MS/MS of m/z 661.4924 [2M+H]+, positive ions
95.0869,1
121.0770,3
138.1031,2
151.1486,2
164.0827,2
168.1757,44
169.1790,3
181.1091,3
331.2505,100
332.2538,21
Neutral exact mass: 330.2420. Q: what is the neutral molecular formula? C19H30N4O. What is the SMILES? O=C(NC1CCC2(CCCCC2)CC1)NC1CCc2cn[nH]c2C1. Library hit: 1-{spiro[5.5]undecan-3-yl}-3-(4,5,6,7-tetrahydro-1H-indazol-6-yl)urea. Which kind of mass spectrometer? Bruker timsTOF Pro 2. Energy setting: 40 eV. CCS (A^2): 275.3.
